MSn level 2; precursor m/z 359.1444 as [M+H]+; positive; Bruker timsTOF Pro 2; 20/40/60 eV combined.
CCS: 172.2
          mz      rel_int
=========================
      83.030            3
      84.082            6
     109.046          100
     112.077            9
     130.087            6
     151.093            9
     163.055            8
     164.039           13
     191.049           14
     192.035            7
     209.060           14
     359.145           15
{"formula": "C16H23FN2O4S", "rdbe": "6", "smiles": "CCC(Cc1ccc(F)cc1)NS(=O)(=O)N1CCC(C(=O)O)CC1", "name": "1-{[1-(4-fluorophenyl)butan-2-yl]sulfamoyl}piperidine-4-carboxylic acid"}
